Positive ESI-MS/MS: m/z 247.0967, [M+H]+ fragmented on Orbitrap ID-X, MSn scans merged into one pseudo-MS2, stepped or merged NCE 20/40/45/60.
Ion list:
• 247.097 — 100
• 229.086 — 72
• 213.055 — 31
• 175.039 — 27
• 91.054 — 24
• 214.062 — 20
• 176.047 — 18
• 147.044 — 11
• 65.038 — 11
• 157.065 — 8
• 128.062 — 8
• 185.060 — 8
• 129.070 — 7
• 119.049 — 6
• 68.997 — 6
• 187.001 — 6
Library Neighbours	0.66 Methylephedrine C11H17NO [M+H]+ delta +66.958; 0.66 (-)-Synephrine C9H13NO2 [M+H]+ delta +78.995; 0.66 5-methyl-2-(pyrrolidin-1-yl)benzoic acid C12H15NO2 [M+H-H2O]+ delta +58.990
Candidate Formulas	C14H14O4 (+0.9 ppm), C12H16F2OS (+1.8 ppm), C7H14N6O2S (-1.9 ppm), C11H15FO5 (-3.8 ppm), C9H15ClN4O2 (+4.3 ppm); 9 CHNOPSFCl formulas within 5 ppm
Formula	C14H14O4
Fragments	229.086 C14H13O3+; 214.062 C13H10O3+; 213.055 C13H9O3+; 176.047 C10H8O3+; 175.039 C10H7O3+; 147.044 C9H7O2+; 91.054 C7H7+; 65.038 C5H5+
Diagnostic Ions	91.054 = benzyl/tropylium
Smiles	CC1(C)Oc2cc3oc(=O)ccc3cc2CC1O
Name	Decursinol, (-)-
Main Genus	Angelica
